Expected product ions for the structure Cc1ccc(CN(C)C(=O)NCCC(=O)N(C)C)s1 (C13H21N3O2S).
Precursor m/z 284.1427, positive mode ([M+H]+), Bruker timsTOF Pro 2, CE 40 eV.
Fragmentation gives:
72.0445 -- 0.05 "C3H6NO+";
77.0388 -- 0.06;
78.0466 -- 0.03;
100.0762 -- 0.15 "C5H10NO+";
111.0267 -- 1.00 "C6H7S+";
113.0220 -- 0.05;
117.1031 -- 0.02 "C5H13N2O+";
143.0821 -- 0.11 "C6H11N2O2+"
CCS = 164.1
